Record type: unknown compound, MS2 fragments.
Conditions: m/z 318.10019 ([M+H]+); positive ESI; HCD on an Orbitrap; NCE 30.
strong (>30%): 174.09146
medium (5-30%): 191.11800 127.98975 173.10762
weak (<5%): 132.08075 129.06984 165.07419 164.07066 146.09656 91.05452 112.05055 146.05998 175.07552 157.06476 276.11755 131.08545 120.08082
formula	C16H16ClN3O2
smiles	c1(C(=O)NC2CCC(=O)NC2c2ccccc2)cc(Cl)c[nH]1
